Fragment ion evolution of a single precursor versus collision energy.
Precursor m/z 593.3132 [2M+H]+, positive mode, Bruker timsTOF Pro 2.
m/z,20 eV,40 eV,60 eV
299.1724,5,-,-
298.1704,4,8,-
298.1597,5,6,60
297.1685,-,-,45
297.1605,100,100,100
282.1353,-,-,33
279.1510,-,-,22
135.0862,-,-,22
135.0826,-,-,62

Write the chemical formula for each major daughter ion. 297.1605 C18H21N2O2+, 282.1353 C17H18N2O2+, 279.1510 C18H19N2O+
Molecular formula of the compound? C18H20N2O2
Best-matching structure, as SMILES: COc1cc(CNc2ccc3c(c2)CCNC3=O)ccc1C
What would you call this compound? 6-{[(3-methoxy-4-methylphenyl)methyl]amino}-1,2,3,4-tetrahydroisoquinolin-1-one
